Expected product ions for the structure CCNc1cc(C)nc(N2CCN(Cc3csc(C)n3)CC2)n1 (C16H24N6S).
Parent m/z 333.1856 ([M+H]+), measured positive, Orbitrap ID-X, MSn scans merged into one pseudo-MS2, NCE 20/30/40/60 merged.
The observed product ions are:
(333.185 282) C16H25N6S+
(207.160 23) C11H19N4+
(205.145 58) C11H17N4+
(179.129 1000) C9H15N4+
(164.106 21) C8H12N4+
(151.098 131) C7H11N4+
(135.079 44) C7H9N3+
(112.021 55) C5H6NS+
(109.076 32)
(108.055 43) C5H6N3+
(94.065 37)
(83.060 53) C4H7N2+
(70.995 25)
(67.029 58)
(66.034 229) C4H4N+
(42.034 23) C2H4N+
